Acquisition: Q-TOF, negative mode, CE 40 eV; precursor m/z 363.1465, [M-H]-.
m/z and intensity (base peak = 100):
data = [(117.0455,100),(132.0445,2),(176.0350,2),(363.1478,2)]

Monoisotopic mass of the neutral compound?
364.1535
Which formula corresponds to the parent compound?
C20H20N4O3
Major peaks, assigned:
117.0455 C7H5N2-
Double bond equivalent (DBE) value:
13
SMILES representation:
c1ccc2ncc(C(=O)Nc3ccc(C)c(C(=O)N4CCOCC4)c3)n2c1
